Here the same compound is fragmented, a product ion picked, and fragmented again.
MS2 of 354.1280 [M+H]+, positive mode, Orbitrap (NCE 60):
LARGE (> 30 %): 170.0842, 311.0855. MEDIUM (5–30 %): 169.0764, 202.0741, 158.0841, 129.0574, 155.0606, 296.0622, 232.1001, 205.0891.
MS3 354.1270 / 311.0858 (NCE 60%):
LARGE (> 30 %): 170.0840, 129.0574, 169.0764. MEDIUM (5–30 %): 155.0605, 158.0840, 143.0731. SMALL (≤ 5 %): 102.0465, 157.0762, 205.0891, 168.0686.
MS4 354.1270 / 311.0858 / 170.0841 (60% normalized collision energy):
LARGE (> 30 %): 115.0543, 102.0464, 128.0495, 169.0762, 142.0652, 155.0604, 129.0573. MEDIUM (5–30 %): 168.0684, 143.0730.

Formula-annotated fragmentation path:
C19H20N3O2S+, minus C2H5N gives C17H15N2O2S+, minus C6H5O2S gives C11H10N2+
Deduce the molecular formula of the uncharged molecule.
C19H19N3O2S
Likely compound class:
Diazinanes / Piperazines
Give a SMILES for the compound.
O=S(=O)(c1ccccc1)c1cnc2c(N3CCNCC3)cccc2c1
Exam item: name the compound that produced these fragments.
Intepirdine
